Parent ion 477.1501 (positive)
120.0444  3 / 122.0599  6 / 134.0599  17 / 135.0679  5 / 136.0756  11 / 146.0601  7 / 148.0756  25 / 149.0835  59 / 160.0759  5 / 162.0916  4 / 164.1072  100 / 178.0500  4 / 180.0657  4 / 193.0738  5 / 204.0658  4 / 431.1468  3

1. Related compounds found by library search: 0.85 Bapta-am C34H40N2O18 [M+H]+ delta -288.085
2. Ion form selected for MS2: [M+H]+
3. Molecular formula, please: C22H24N2O10
4. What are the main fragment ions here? 193.0738 C10H11NO3+, 164.1072 C10H14NO+, 149.0835 C9H11NO+, 148.0756 C9H10NO+, 146.0601 C9H8NO+, 136.0756 C8H10NO+, 134.0599 C8H8NO+, 122.0599 C7H8NO+
5. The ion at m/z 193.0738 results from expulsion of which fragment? C12H14NO7
6. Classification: Organic acids and derivatives > Carboxylic acids and derivatives > Tetracarboxylic acids and derivatives
7. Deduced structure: O=C(O)CN(CC(=O)O)c1ccccc1OCCOc1ccccc1N(CC(=O)O)CC(=O)O
8. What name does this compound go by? BAPTA
9. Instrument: Orbitrap ID-X
10. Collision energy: stepped or merged NCE 20/30/60
